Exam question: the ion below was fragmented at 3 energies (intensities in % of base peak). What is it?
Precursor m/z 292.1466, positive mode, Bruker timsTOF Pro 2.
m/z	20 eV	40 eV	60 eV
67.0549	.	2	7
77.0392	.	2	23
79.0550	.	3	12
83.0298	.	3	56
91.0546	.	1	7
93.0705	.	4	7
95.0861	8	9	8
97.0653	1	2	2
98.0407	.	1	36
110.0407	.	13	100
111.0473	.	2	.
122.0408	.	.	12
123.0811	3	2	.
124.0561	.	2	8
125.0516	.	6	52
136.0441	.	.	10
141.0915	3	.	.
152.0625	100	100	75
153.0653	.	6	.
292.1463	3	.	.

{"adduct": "[M+H]+", "fragments": "152.0625 C7H7FN3+; 136.0441 C7H5FN2+", "formula": "C15H18FN3O2", "smiles": "O=C(CCC1CCOCC1)Nc1n[nH]c2cc(F)ccc12"}
